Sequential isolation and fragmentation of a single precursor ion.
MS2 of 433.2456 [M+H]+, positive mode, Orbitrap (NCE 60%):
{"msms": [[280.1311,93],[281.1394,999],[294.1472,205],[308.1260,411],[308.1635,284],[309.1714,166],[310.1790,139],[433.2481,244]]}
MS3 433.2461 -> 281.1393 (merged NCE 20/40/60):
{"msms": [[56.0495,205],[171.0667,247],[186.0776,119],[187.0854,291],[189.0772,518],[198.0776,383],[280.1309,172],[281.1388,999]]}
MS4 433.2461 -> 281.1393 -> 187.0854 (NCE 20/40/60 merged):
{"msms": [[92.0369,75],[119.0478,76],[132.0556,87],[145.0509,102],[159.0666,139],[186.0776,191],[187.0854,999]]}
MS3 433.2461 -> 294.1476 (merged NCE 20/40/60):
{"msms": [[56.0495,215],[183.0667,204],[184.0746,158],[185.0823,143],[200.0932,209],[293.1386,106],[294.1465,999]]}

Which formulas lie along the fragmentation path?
C23H29N8O+ -(C8H13NO)-> C15H16N7+
Determine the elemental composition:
C23H28N8O
Structure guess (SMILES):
C1(N(C(=O)c2cc3c4c(ncn4C)c(Nc4cc(C)n(C)n4)nc3n2CC)C2CC2)CC1
